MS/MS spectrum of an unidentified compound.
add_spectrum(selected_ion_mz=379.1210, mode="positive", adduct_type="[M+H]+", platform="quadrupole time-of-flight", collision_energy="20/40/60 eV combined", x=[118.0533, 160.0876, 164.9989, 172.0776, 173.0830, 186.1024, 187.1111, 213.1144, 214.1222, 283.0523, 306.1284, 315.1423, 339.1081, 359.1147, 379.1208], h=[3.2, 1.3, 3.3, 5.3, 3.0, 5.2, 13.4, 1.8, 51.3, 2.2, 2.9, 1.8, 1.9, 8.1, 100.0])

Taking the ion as [M+H]+, the neutral mass is 379.1210 - 1.0073 = 378.1137 Da.
We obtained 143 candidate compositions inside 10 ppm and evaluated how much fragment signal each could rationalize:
C15H18F4N4OS -0.1 ppm, 100%
C11H17F2N8O3P +2.1 ppm, 100%
C10H16F2N10O2S -2.4 ppm, 100%
C18H17F3N4S +3.0 ppm, 100%
Rather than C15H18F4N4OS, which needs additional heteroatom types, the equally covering C18H17F3N4S is selected (+3.0 ppm, RDBE 11).
Breaking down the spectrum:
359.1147 C18H17F2N4S+, loss of hydrogen fluoride (FH)
214.1222 C12H14N4+, loss of C6H4F3S
187.1111 C11H13N3+, loss of C7H5F3NS
186.1024 C11H12N3+, loss of C7H6F3NS
173.0830 C9H9N4+, loss of C9H9F3S
164.9989 C6H4F3S+, loss of C12H14N4
Proposed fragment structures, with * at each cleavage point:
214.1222 *Nc1ccc(-c2nnc3n2CCCC3)cc1
164.9989 *Cc1csc(C(F)(F)F)c1
So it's FC(F)(F)c1cc(CNc2ccc(-c3nnc4n3CCCC4)cc2)cs1, which fits C18H17F3N4S.
